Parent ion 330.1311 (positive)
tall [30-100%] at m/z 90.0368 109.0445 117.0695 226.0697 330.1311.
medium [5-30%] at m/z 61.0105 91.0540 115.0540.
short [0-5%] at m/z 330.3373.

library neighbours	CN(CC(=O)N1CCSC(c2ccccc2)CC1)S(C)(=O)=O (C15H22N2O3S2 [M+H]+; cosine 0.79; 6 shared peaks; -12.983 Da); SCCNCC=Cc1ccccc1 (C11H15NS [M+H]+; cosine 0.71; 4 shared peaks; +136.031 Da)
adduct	[M+H]+
candidate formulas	C16H18F3NO3 (-0.2 ppm), C11H19ClF3N5O (+2.4 ppm), C19H20FNOS (-3.5 ppm), C13H20ClN5O3 (-5.0 ppm); 29 CHNOPSFCl formulas within 5 ppm
formula	C19H20FNOS
smiles	O=C(Cc1ccc(F)cc1)N1CCSC(c2ccccc2)CC1
instrument	Orbitrap ID-X
collision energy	merged NCE 20/30/60
